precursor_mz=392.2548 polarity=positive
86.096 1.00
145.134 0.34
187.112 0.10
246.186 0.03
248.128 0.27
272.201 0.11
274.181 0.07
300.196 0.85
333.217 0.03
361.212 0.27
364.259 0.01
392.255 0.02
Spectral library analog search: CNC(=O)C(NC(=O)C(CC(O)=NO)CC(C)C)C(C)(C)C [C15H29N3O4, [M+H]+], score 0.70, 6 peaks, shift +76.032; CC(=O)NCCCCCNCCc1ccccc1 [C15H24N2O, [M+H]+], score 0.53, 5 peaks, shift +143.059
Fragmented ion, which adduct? [M+H]+
Candidate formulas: C21H33N3O4 (+1.1 ppm), C11H31F2N9O4 (+2.1 ppm), C22H29N7 (-2.4 ppm), C19H38NO5P (-3.2 ppm); 16 CHNOPSFCl formulas within 5 ppm
From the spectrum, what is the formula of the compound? C21H33N3O4
Fragment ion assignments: 361.212 C20H29N2O4+, 300.196 C19H26NO2+, 248.128 C14H18NO3+, 145.134 C7H17N2O+, 86.096 C5H12N+
Ontology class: Organic acids and derivatives > Peptidomimetics > Hybrid peptides
Elucidated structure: CNC(=O)C(NC(=O)C(CCCc1ccccc1)C(C)N(O)C=O)C(C)(C)C
MS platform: Orbitrap ID-X
Collision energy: NCE 15
